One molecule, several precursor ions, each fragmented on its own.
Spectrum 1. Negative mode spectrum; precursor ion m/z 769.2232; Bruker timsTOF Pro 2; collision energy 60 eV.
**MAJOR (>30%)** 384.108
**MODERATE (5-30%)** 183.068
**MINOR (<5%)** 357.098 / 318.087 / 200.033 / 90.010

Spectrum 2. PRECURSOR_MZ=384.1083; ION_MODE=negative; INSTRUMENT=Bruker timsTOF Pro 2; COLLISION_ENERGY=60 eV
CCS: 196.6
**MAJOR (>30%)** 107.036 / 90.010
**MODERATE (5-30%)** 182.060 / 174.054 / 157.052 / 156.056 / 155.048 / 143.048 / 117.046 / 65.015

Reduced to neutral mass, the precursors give 385.1152 from 769.2232 as [2M-H]-, 385.1156 from 384.1083 as [M-H]-.
Elemental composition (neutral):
C19H14F3N5O
Determine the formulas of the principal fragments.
from the [2M-H]- precursor, 384.108 C19H13F3N5O-, 200.033 C9H5F3NO-, 183.068 C10H7N4-, 90.010 C4N3-
What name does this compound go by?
4-(5-amino-4-cyano-1H-pyrazol-1-yl)-N-[3-methyl-5-(trifluoromethyl)phenyl]benzamide
Putative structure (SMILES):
Cc1cc(NC(=O)c2ccc(-n3ncc(C#N)c3N)cc2)cc(C(F)(F)F)c1
